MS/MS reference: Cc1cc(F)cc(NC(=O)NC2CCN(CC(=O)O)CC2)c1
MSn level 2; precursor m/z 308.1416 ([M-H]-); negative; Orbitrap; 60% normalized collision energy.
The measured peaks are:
41.998 = 35% (CNO-) / 104.051 = 7% (C7H6N-) / 124.057 = 100% (C7H7FN-) / 140.072 = 5% (C7H10NO2-) / 157.098 = 48% (C7H13N2O2-)
